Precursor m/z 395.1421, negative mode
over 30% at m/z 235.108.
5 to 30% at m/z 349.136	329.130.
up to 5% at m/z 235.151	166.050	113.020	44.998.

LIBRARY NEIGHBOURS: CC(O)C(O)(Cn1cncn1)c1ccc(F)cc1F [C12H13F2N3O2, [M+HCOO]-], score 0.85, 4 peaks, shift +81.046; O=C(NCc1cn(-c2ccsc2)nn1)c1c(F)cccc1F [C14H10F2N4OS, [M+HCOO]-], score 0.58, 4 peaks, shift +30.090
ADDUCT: [M+HCOO]-
FORMULA: C18H20F2N2O3
SMILES: CCC(NC(=O)c1cc(CC)[nH]c(=O)c1)C(O)c1c(F)cccc1F
INSTRUMENT: Orbitrap ID-X
COLLISION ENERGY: NCE 20%
